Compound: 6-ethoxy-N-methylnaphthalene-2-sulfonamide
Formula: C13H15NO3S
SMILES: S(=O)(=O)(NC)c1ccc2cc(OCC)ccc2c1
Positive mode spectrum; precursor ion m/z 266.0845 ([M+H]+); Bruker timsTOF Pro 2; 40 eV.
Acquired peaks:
115.0545:56 131.0493:20 142.0409:8 143.0495:100 159.0439:16 161.0060:2 161.0636:2 171.0811:35 187.0761:4
